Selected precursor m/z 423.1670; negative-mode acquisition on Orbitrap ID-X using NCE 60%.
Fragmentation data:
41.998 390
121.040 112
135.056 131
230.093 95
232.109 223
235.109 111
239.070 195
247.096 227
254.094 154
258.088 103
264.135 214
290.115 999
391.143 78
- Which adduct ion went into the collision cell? [M-H]-
- Formula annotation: C22H24N4O5
- Assign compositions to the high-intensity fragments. 258.088 C13H12N3O3-; 254.094 C14H12N3O2-; 41.998 CNO-
- Which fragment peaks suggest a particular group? 41.998 = cyanate
- Proposed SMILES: COC(=O)C1CCN(C(=O)c2cn(C)c3c(=O)n(Cc4ccccc4)c(=O)[nH]c23)CC1
